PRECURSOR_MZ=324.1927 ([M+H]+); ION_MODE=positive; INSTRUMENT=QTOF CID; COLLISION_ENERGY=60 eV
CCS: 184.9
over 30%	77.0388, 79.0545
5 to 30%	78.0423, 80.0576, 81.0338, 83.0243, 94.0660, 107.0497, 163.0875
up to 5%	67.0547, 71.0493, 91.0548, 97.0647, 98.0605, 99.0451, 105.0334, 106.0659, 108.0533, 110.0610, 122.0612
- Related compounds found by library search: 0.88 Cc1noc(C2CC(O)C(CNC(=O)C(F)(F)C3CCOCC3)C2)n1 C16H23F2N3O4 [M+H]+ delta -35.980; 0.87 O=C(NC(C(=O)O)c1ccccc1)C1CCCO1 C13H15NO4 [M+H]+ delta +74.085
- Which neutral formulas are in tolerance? C16H25N3O4 (+2.8 ppm), C14H27F2N3OS (+3.5 ppm), C17H26FN3S (+7.0 ppm); 24 CHNOPSFCl formulas within 10 ppm
- Provide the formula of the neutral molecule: C16H25N3O4
- Product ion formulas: 163.0875 C9H11N2O+, 107.0497 C7H7O+, 94.0660 C6H8N+, 83.0243 C3H3N2O+, 81.0338 C5H5O+, 79.0545 C6H7+, 77.0388 C6H5+, 71.0493 C4H7O+
- Output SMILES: CCOC1CC(C(=O)NCC2CC(c3nc(C)no3)CC2O)C1
